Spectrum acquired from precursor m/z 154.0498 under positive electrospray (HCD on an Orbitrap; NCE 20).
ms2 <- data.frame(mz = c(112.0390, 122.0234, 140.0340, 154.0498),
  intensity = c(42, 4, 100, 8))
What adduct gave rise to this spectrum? [M+H]+
Uncharged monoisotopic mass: 153.0426
Formula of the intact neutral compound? C7H7NO3
Best-matching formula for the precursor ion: C7H8NO3+
Q: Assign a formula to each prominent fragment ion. 140.0340 C6H6NO3+, 122.0234 C6H4NO2+, 112.0390 C5H6NO2+
Inferred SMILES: COC(=O)c1ccc(O)cn1
